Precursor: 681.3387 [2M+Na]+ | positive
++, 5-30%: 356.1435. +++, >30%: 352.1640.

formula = C18H23N3O3
fragments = 352.1640 C18H23N3NaO3+
instrument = Bruker timsTOF Pro 2
collision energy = 20/40/60 eV combined
ccs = 264.9
